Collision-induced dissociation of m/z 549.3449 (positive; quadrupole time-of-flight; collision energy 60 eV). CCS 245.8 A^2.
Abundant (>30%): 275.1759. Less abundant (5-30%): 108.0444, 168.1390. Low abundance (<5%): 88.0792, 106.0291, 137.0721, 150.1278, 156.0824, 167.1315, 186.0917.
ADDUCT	[2M+H]+
NEUTRAL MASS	274.1681
FORMULA	C16H22N2O2
SMILES	C1CCCC12CN(C(=O)c1cccnc1)CC(C)(C)O2
